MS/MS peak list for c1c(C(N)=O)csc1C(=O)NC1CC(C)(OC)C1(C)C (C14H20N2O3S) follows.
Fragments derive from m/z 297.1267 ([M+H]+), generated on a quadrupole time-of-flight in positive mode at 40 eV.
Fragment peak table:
peak, mass/charge, Abundance
1, 95.087, 100
2, 153.997, 42
3, 67.056, 12
4, 93.071, 12
5, 85.067, 3
6, 110.994, 3
7, 77.039, 3
8, 127.112, 3
